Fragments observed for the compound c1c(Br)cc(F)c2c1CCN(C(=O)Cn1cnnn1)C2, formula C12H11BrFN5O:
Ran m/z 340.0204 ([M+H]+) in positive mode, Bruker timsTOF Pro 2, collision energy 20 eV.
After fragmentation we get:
85.0413 3
133.0448 2
134.0528 33
212.9705 8
227.9829 100
242.0005 7
269.9895 3
269.9972 3
284.0181 3
294.9876 6
312.0150 59
340.0175 3
